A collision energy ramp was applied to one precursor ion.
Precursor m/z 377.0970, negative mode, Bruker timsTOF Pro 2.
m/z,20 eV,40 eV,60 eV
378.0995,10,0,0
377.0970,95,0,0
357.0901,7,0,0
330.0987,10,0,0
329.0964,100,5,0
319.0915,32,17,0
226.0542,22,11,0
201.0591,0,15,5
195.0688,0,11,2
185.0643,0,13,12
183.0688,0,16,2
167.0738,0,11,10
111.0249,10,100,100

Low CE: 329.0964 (C17H17N2O3S-) most intense. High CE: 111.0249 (C6H4FO-) most intense.
Precursor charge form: [M-H]-. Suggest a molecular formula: C18H19FN2O4S. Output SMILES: O=C(COc1ccccc1F)Nc1ccc(S(=O)(=O)N2CCCC2)cc1.
